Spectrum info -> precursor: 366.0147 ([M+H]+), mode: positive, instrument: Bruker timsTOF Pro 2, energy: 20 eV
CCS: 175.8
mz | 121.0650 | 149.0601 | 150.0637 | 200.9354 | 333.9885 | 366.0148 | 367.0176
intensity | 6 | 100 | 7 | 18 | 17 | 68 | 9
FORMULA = C16H13BrFNO3
NEUTRAL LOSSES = CH4O (methanol) to 333.9885
SMILES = COC(=O)c1ccc(CNC(=O)c2ccc(F)cc2Br)cc1
